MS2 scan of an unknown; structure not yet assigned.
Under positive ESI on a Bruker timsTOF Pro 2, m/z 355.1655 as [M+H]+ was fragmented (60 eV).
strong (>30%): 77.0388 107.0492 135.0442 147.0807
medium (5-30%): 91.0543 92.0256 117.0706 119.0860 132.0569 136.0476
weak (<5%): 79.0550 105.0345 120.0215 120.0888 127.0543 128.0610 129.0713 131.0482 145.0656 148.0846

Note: [M+H]+ assumed; M = 355.1655 - 1.0073 = 354.1582 Da.
Exam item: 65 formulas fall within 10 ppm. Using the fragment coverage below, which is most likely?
C20H22N2O4 +0.8 ppm, 100%
C17H23FN2O5 -2.5 ppm, 100%
C14H23N6O3P +3.7 ppm, 100%
Tied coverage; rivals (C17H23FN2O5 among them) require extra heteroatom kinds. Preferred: C20H22N2O4, +0.8 ppm, RDBE 11.
Explaining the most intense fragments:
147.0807 C10H11O+, loss of C10H12N2O3
135.0442 C8H7O2+, loss of C12H16N2O2; methylenedioxybenzyl or methoxybenzoyl
132.0569 C9H8O+, loss of C11H15N2O3
119.0860 C9H11+, loss of C11H12N2O4
107.0492 C7H7O+, loss of C13H16N2O3
91.0543 C7H7+, loss of C13H16N2O4; benzyl/tropylium
77.0388 C6H5+, loss of C14H18N2O4; phenyl
Substructure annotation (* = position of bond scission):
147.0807 *C1CCCc2c(O)cccc21
135.0442 *C(=O)c1ccccc1OC
132.0569 *CCCc1c(*)cccc1O
107.0492 *c1ccccc1OC
Answer: C20H22N2O4, COc1ccccc1C(=O)NCC(=O)NC1CCCc2c(O)cccc21
Stereochemistry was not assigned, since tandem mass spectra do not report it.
